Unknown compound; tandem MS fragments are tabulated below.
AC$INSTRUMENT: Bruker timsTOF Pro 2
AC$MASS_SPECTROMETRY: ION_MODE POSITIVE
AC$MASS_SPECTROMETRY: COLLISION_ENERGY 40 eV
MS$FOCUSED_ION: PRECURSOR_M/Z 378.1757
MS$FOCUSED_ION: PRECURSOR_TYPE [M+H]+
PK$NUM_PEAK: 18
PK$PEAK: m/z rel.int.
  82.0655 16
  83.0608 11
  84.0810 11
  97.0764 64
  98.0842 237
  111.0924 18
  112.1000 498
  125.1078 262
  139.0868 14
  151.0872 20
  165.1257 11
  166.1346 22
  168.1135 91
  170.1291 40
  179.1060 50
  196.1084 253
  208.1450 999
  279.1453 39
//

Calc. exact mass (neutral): 377.1675. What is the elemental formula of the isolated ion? C15H23F3N5O3+. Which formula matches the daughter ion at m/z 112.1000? C6H12N2+. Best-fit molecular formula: C15H22F3N5O3. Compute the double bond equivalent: 6. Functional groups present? amide, tertiary amine, urea, piperazine, trifluoromethyl. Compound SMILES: Cc1cc(CN2CCN(C(C)C(=O)NC(=O)NCC(F)(F)F)CC2)no1. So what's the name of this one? 1-(2-{4-[(5-methyl-1,2-oxazol-3-yl)methyl]piperazin-1-yl}propanoyl)-3-(2,2,2-trifluoroethyl)urea.
